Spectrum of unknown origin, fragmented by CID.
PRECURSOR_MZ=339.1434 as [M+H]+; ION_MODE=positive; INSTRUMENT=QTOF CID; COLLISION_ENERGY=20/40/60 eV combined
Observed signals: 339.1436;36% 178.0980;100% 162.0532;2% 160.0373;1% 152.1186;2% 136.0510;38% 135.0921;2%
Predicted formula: C16H17F3N4O
Structure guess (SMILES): Cn1nc2c(c1NC(=O)Cc1cccc(C(F)(F)F)n1)CCCC2
Identified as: N-(2-methyl-4,5,6,7-tetrahydro-2H-indazol-3-yl)-2-[6-(trifluoromethyl)pyridin-2-yl]acetamide
